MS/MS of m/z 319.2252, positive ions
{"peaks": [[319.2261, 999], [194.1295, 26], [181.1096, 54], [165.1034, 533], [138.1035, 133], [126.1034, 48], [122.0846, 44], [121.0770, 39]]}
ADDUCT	[M+H]+
NEUTRAL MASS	318.2168
FORMULA	C16H26N6O
GROUPS	amide; pyrazole
SMILES	CC(C)c1nnc(CNC(=O)c2cc(C(C)(C)C)nn2C)n1C
NAME	3-tert-butyl-1-methyl-N-{[4-methyl-5-(propan-2-yl)-4H-1,2,4-triazol-3-yl]methyl}-1H-pyrazole-5-carboxamide
INSTRUMENT	Bruker timsTOF Pro 2
COLLISION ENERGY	stepped 20/40/60 eV
CCS	191.6
